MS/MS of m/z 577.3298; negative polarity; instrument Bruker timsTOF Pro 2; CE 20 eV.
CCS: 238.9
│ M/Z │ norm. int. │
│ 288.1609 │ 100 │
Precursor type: [2M-H]-. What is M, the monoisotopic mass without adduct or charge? 289.1678. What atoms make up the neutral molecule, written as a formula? C17H23NO3. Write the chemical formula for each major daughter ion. 288.1609 C17H22NO3-.
